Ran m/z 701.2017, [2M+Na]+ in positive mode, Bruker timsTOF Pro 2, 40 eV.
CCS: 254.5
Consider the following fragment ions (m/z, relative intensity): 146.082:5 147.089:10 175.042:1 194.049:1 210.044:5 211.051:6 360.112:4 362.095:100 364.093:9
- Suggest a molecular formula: C15H18FN3O3S
- Suggested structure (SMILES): CCC(C)n1cnc(S(=O)(=O)N2CCOc3cccc(F)c32)c1
